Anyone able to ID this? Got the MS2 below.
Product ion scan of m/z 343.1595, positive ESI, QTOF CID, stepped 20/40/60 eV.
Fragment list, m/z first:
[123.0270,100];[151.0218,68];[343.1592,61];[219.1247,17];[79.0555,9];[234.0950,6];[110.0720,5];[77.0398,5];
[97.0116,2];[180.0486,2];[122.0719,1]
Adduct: [M+H]+
Neutral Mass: 342.1514
Precursor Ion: C18H23N4OS+
Formula: C18H22N4OS
Name: N-[1-(3-cyclopropylthiophene-2-carbonyl)piperidin-4-yl]-N-methylpyridazin-3-amine
Smiles: CN(c1cccnn1)C1CCN(C(=O)c2sccc2C2CC2)CC1
